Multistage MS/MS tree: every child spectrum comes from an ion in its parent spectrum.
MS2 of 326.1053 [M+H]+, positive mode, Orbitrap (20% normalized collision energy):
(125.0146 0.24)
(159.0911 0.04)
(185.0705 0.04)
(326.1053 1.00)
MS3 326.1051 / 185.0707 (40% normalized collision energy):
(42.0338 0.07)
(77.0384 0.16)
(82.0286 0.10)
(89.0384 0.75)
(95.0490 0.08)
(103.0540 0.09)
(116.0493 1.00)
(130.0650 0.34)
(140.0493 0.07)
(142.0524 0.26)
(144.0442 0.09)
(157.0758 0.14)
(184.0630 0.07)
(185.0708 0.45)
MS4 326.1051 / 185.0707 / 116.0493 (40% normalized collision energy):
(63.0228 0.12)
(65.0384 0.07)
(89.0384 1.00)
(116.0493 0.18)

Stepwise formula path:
C18H17ClN3O+, minus C7H8ClN gives C11H9N2O+, minus C3H3NO gives C8H6N+
Anyone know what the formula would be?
C18H16ClN3O
Canonical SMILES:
Cc1cc(C(=O)NCc2ccc(Cl)cc2)n(-c2ccccc2)n1
Known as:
N-[(4-CHLOROPHENYL)METHYL]-3-METHYL-1-PHENYL-1H-PYRAZOLE-5-CARBOXAMIDE
